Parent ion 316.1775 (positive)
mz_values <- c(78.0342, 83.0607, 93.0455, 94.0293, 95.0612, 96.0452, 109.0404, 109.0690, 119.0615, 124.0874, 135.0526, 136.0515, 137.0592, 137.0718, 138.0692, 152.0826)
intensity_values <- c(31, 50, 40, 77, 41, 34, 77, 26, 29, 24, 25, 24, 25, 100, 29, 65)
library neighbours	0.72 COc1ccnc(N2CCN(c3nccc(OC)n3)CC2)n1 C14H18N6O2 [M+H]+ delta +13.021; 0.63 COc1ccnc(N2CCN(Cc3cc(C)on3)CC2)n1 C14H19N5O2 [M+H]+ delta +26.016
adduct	[M+H]+
formula	C16H21N5O2
fragments	152.0826 C7H10N3O+; 137.0718 C7H9N2O+; 109.0404 C5H5N2O+; 94.0293 C5H4NO+; 83.0607 C4H7N2+
smiles	c1ccc(OCC)nc1N1CCN(c2nccc(OC)n2)CC1
instrument	Bruker timsTOF Pro 2
collision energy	60 eV
ccs	176.2
